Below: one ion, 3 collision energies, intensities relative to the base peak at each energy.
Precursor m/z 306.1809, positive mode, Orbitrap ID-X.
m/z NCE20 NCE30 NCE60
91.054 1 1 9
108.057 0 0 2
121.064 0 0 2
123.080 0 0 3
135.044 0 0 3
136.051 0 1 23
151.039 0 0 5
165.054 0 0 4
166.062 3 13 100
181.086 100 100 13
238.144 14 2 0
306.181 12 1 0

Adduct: [M+H]+
Fragments: 238.144 C13H20NO3+, 181.086 C10H13O3+
Formula: C16H23N3O3
Smiles: COc1ccc(CNCCCn2ccnc2)c(OC)c1OC
